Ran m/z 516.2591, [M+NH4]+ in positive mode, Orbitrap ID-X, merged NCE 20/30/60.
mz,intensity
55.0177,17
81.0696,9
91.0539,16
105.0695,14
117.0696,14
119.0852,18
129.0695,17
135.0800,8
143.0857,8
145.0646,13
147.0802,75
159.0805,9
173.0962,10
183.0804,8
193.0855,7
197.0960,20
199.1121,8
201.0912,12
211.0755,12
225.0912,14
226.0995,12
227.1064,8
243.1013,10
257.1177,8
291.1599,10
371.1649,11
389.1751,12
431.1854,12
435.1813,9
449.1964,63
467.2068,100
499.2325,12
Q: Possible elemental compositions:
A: C28H34O8 (-0.2 ppm), C23H38Cl2F6 (-0.4 ppm), C20H36ClFN4O7 (-0.8 ppm), C22H40Cl2N2O6 (-2.1 ppm); 134 CHNOPSFCl formulas within 5 ppm
Q: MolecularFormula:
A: C28H34O8
Q: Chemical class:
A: Lipids and lipid-like molecules > Prenol lipids > Triterpenoids
Q: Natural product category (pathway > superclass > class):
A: Terpenoids > Triterpenoids > Limonoids
Q: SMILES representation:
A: COC(=O)CC1C2(C)C3=C(C)C(c4ccoc4)CC3OC2C(O)C2C(C)(C(=O)OC)C=CC(=O)C21C
Q: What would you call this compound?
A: Deacetylnimbin
Q: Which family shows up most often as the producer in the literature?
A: Meliaceae
